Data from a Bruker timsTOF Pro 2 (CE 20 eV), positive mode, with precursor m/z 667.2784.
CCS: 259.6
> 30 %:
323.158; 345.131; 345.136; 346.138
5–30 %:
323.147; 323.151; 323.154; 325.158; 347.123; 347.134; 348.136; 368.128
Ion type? [2M+Na]+
Which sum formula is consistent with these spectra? C17H23ClN2O2
